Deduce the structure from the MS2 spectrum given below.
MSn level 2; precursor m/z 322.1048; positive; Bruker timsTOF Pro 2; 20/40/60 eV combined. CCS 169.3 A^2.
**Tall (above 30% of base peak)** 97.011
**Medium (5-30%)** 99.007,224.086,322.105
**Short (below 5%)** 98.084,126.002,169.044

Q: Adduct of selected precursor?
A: [M+H]+
Q: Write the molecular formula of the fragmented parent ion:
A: C15H20N3OS2+
Q: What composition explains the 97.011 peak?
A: C5H5S+
Q: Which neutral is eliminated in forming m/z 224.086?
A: C5H6S
Q: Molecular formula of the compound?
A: C15H19N3OS2
Q: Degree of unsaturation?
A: 8
Q: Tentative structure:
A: Cc1nc(C(=O)N2CCCN(Cc3cccs3)CC2)cs1
